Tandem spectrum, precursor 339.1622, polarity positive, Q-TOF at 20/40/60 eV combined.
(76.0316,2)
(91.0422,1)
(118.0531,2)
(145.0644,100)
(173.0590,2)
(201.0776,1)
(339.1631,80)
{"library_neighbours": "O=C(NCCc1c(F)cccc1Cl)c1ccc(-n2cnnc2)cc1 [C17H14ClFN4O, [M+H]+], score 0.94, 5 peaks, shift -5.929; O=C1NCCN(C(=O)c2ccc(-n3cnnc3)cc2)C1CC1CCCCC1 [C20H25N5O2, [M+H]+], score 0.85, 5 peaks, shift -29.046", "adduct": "[M+H]+", "neutral_mass": "338.1543", "candidate_formulas": "C11H21ClF2N8 (+1.0 ppm), C19H19FN4O (+1.9 ppm), C11H26N6O2S2 (-2.8 ppm), C11H23F5N4S (-4.2 ppm), C12H16F2N10 (+6.4 ppm); 49 CHNOPSFCl formulas within 10 ppm", "formula": "C19H19FN4O", "groups": "amide; benzene ring; aryl fluoride", "smiles": "c1cc(C(=O)NCC(C)(C)c2ccccc2F)ccc1-n1cnnc1"}
